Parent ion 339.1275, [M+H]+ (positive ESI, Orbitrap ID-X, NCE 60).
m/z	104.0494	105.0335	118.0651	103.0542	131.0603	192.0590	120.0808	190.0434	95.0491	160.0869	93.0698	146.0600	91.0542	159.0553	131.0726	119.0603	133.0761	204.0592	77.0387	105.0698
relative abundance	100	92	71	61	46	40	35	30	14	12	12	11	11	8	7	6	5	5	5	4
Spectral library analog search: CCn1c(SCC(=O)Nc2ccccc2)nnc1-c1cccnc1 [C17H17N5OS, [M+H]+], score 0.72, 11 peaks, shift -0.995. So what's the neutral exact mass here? 338.1201. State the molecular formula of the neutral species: C18H18N4OS. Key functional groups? amide; thioether; benzene ring. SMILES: Cc1ccc(NC(=O)CSc2nnc(-c3ccccc3)n2C)cc1.
